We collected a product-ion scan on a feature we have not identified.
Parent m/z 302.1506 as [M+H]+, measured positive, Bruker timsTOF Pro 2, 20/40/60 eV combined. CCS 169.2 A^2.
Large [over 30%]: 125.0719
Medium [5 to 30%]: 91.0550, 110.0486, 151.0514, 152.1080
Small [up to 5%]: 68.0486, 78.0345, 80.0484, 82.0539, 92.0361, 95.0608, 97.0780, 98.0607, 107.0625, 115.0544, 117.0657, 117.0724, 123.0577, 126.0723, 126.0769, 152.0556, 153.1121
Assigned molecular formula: C16H19N3O3. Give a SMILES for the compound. Cn1cccc(NC(=O)NC(CO)Cc2ccccc2)c1=O. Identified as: 1-[(2S)-1-hydroxy-3-phenylpropan-2-yl]-3-(1-methyl-2-oxo-1,2-dihydropyridin-3-yl)urea.
